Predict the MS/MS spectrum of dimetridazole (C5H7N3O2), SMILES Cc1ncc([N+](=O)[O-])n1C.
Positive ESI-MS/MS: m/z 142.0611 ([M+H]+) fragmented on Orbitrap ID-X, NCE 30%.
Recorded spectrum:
| m/z | intensidade | atribuição |
| ---: | ---: | ---: |
| 42.034 | 2 |  |
| 54.034 | 4 |  |
| 55.041 | 5 |  |
| 56.049 | 15 |  |
| 81.044 | 12 | C4H5N2+ |
| 95.060 | 25 | C5H7N2+ |
| 96.068 | 100 | C5H8N2+ |
| 112.063 | 8 |  |
| 142.061 | 27 | C5H8N3O2+ |
